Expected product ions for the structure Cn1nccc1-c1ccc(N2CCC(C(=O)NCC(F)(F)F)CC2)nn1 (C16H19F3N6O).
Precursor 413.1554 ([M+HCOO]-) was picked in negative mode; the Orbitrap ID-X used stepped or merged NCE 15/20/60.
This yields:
intense (>30%) at m/z 174.0780 [C8H8N5-] 367.1498 [C16H18F3N6O-].
moderate (5-30%) at m/z 44.9978.
faint (<5%) at m/z 68.9953 [CF3-] 92.0502 [C6H6N-] 131.0485 268.1203 [C14H14N5O-].
